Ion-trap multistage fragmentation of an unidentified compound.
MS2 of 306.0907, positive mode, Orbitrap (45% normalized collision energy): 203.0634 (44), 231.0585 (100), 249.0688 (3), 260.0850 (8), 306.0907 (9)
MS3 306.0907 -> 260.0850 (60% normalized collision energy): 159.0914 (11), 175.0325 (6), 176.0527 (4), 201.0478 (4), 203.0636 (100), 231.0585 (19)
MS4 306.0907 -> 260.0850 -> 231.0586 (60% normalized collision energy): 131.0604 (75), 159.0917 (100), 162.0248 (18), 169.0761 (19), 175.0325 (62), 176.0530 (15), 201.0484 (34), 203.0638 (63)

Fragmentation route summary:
C14H16N3O3S+ -(CH2O2)-> C13H14N3OS+ -(CH3N)-> C12H11N2OS+
Q: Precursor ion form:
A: [M+H]+
Q: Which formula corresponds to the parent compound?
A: C14H15N3O3S
Q: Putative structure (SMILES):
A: Nc1c(C(=O)NCC(=O)O)sc2nc3c(cc12)CCCC3
